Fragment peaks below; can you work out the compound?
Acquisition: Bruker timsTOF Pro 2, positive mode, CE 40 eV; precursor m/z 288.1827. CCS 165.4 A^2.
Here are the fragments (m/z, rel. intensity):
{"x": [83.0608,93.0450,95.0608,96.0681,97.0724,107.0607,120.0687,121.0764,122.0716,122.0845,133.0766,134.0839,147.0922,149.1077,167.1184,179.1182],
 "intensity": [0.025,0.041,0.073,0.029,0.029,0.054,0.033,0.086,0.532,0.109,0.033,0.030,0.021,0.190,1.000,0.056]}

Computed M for [M+H]+: 288.1827 - 1.0073 = 287.1754
My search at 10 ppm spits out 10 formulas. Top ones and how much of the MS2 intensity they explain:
C12H22FN5O2 -1.1 ppm, 96%
C15H21N5O +2.8 ppm, 97%
C13H26N3O2P -2.9 ppm, 95%
C14H26ClN3O -3.5 ppm, 52%
C12H25N5OS -8.9 ppm, 95%
Result: C15H21N5O (+2.8 ppm, RDBE 8). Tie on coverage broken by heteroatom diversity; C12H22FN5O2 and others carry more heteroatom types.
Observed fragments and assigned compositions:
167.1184 C9H15N2O+, loss of C6H7N3
149.1077 C9H13N2+, loss of C6H9N3O
122.0845 C7H10N2+, loss of C8H12N3O
122.0716 C6H8N3+, loss of C9H14N2O
121.0764 C7H9N2+, loss of C8H13N3O
The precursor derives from 5-methyl-N-{[(2R,3S)-2-(1-methyl-1H-imidazol-2-yl)oxan-3-yl]methyl}pyrimidin-2-amine (C15H21N5O), SMILES Cc1cnc(NCC2CCCOC2c2nccn2C)nc1.
